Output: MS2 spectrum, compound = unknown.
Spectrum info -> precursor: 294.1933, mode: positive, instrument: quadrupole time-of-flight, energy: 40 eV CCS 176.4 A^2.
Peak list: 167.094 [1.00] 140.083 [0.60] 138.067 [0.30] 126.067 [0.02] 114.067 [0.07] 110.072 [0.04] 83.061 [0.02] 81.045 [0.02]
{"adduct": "[M+H]+", "formula": "C14H23N5O2", "groups": "amide, tertiary amine, piperidine", "smiles": "n12c(nn(C)c1=O)CN(CC(=O)N1CCCCC1C)CC2"}
